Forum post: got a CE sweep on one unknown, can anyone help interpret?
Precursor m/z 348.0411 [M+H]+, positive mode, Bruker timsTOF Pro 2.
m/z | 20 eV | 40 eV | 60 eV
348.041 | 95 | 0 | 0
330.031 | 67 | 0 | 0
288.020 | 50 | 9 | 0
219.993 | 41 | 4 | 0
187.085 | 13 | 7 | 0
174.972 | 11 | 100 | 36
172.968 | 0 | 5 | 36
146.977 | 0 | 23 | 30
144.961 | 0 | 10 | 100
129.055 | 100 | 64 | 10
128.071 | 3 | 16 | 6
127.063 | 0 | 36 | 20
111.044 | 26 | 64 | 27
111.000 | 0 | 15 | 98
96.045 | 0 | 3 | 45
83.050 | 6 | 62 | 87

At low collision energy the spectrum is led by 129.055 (C6H9O3+); at high energy, 144.961 (C6H3Cl2+) takes over.
FRAGMENTS: 330.031 C14H14Cl2NO4+, 288.020 C12H12Cl2NO3+, 219.993 C8H8Cl2NO2+, 187.085 C8H13NO4+, 174.972 C7H5Cl2O+, 146.977 C6H5Cl2+, 144.961 C6H3Cl2+, 129.055 C6H9O3+
FORMULA: C14H15Cl2NO5
SMILES: c1(Cl)cc(Cl)ccc1OCC(=O)NC1(CC(=O)O)CCOC1
